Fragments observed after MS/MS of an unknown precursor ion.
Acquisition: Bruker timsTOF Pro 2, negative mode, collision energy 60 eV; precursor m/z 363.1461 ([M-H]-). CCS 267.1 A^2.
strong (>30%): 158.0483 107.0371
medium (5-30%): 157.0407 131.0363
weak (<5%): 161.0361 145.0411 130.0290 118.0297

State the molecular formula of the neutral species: C20H20N4O3. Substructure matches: amide; methoxy; benzene ring; pyrazole. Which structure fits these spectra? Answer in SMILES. CCNC(=O)c1ccccc1NC(=O)c1ccn(-c2ccc(OC)cc2)n1.
